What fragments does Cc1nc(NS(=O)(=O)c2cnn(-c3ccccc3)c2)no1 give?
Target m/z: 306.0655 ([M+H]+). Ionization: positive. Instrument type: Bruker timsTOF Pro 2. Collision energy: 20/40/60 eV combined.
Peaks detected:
High (> 30 %): 77.039, 104.050, 115.055, 143.061, 144.069, 200.094, 207.023, 306.066
Ion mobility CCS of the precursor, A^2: 170.5
